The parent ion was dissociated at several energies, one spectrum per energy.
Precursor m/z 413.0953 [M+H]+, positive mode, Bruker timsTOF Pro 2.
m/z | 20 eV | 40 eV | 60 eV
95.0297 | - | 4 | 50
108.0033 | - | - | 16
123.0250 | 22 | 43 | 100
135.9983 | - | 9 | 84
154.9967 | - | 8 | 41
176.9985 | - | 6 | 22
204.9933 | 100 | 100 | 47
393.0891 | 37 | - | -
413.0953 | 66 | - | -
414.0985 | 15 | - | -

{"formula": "C19H16F4N2O2S", "smiles": "O=C(c1ccccc1F)N1CCN(C(=O)c2ccccc2SC(F)(F)F)CC1"}
